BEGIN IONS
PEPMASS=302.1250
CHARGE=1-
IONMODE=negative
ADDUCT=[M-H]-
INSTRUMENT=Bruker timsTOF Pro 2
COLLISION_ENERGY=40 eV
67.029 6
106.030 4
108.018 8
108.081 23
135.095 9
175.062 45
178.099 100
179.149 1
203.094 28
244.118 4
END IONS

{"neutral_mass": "303.1331", "formula": "C14H17N5O3", "precursor_ion": "C14H16N5O3-", "smiles": "O=C(O)Cn1ccc(NC(=O)c2ccnn2CC2CCC2)n1"}
